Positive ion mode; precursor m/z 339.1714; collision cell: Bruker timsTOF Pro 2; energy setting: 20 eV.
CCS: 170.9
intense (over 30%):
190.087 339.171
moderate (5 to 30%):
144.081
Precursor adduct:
[M+H]+
Determine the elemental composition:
C20H22N2O3
Top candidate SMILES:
O=C(c1ccccc1N1CCOCC1)N1CCOc2ccccc2C1
